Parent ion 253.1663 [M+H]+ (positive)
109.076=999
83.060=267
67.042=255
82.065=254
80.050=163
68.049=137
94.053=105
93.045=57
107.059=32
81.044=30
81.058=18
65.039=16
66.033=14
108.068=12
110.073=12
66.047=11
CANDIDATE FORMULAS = C12H20N4O2 (+1.6 ppm), C9H21FN4O3 (-3.0 ppm), C7H21ClN8 (+5.0 ppm), C11H24O6 (+6.9 ppm); 6 CHNOPSFCl formulas within 10 ppm
FORMULA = C12H20N4O2
GROUPS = amide, tertiary amine, morpholine, pyrazole
SMILES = CC1OCCN(CCc2cnn(C)c2)C1C(N)=O
NAME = (2R,3S)-2-methyl-4-[2-(1-methyl-1H-pyrazol-4-yl)ethyl]morpholine-3-carboxamide
INSTRUMENT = Bruker timsTOF Pro 2
COLLISION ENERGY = 60 eV
CCS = 153.3
